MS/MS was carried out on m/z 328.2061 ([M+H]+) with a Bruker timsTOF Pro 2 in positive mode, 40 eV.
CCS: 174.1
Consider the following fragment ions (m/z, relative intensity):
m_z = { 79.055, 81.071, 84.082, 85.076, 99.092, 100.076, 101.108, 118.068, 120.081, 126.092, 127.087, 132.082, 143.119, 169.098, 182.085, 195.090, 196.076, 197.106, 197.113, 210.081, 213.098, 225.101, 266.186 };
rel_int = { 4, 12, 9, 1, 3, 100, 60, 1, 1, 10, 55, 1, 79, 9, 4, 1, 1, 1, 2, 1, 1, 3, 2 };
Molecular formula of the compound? C16H29N3O2S
Can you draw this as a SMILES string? CCSC1CCCC(NC(=O)N2CCCN(C(C)=O)CC2)C1
